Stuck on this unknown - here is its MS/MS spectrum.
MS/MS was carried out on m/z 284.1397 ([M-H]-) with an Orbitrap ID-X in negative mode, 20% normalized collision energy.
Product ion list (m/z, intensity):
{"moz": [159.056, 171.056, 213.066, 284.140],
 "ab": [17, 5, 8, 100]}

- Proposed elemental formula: C16H19N3O2
- Canonical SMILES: CC1CC1NC(=O)CCCc1nc2ccccc2c(=O)[nH]1
